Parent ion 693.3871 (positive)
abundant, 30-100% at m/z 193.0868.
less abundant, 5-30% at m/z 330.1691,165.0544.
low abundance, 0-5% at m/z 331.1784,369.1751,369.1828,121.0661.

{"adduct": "[2M+H]+", "formula": "C19H26N2O4", "fragments": "330.1691 C19H24NO4+, 193.0868 C11H13O3+, 165.0544 C9H9O3+", "rdbe": "8", "smiles": "CCOc1ccc(C(=O)NC2C3CCC(C3)C2C(N)=O)cc1OCC", "instrument": "Bruker timsTOF Pro 2", "collision_energy": "60 eV", "ccs": "263.0"}
